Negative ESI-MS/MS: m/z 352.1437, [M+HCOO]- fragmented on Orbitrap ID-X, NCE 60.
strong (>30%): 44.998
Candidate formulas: C16H22ClN3O (+1.2 ppm), C8H20F3N5O4 (-4.0 ppm), C14H27ClNO2P (-4.2 ppm), C14H26FNOS2 (+4.9 ppm); 13 CHNOPSFCl formulas within 5 ppm. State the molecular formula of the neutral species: C16H22ClN3O. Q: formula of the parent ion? C17H23ClN3O3-. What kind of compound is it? Benzenoids > Benzene and substituted derivatives > Phenylbutylamines. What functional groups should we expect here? alcohol, benzene ring, aryl chloride. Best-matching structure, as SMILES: CC(C)(C)C(O)(CCc1ccc(Cl)cc1)Cn1cncn1. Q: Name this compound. Tebuconazole.
